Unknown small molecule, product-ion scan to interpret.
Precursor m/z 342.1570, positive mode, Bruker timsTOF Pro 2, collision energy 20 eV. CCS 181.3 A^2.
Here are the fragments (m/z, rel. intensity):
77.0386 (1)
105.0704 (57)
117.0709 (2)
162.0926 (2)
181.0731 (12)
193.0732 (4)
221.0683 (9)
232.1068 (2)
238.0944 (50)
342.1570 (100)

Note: [M+H]+ assumed; M = 342.1570 - 1.0073 = 341.1497 Da.
Elemental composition C17H19N5O3 (+2.7 ppm, RDBE 11), picked from 44 formulas within 10 ppm.
Fragment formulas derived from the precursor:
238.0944 C9H12N5O3+, loss of C8H8
221.0683 C9H9N4O3+, loss of C8H11N
193.0732 C8H9N4O2+, loss of C9H11NO
181.0731 C7H9N4O2+, loss of C10H11NO
105.0704 C8H9+, loss of C9H11N5O3
What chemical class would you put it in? Organoheterocyclic compounds > Imidazopyrimidines
The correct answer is 2-(1,3-dimethyl-2,6-dioxo-2,3,6,7-tetrahydro-1H-purin-7-yl)-N-(1-phenylethyl)acetamide, C17H19N5O3, SMILES CC(NC(=O)Cn1cnc2c1c(=O)n(C)c(=O)n2C)c1ccccc1.
